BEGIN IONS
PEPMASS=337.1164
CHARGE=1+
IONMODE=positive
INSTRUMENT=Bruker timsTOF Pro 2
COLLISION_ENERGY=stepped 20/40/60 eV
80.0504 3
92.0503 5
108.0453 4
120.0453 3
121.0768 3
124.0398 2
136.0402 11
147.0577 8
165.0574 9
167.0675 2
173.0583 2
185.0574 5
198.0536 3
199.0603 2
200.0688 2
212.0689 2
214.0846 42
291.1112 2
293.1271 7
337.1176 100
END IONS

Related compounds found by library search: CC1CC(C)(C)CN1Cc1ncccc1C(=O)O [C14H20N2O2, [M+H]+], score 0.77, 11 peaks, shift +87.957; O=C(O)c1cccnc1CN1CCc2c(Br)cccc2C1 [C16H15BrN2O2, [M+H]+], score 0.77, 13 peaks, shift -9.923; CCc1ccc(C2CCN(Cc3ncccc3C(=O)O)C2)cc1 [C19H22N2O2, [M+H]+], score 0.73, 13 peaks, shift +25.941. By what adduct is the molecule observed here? [M+H]+. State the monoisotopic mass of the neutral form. 336.1086. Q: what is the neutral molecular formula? C17H15F3N2O2. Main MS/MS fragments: 293.1271 C16H16F3N2+, 214.0846 C11H11F3N+, 185.0574 C10H8F3+, 136.0402 C7H6NO2+. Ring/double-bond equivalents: 10. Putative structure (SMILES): O=C(O)c1cccnc1CN1CCc2ccc(C(F)(F)F)cc2C1. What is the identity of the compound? 2-{[7-(trifluoromethyl)-1,2,3,4-tetrahydroisoquinolin-2-yl]methyl}pyridine-3-carboxylic acid.
